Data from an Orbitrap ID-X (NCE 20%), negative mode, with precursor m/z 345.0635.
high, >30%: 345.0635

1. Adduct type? [M-H]-
2. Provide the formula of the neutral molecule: C13H13F3N4O2S
